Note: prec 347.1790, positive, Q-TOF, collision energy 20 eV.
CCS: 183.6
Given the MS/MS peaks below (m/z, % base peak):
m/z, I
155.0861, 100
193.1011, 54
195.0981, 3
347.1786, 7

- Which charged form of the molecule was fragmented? [M+H]+
- Elemental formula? C19H26N2O2S
- Assign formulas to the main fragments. 193.1011 C15H13+, 155.0861 C12H11+
- SMILES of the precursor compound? CC(c1ccc2ccccc2c1)N1CCCC(CNS(C)(=O)=O)C1
